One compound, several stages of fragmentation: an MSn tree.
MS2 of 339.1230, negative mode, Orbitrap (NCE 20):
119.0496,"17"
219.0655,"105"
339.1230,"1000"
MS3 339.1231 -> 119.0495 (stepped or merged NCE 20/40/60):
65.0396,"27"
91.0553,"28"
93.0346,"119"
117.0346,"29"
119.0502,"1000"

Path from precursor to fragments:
C20H19O5- -(C12H12O4)-> C8H7O-
1. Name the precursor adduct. [M-H]-
2. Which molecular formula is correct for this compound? C20H20O5
3. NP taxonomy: Shikimates and Phenylpropanoids; Flavonoids; Flavanones
4. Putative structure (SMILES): CC(C)=CCc1c(O)cc(O)c2c1OC(c1ccc(O)cc1)CC2=O
5. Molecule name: 8-Prenylnaringenin
